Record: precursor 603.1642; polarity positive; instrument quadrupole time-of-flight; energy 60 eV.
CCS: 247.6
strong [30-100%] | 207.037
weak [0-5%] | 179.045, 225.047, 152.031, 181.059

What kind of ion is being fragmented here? [2M+H]+
Which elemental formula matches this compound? C14H9F2N5O
Equivalents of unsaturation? 12
Compound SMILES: c1ccc(F)c(-n2ccc(C(=O)Nc3cnccn3)n2)c1F
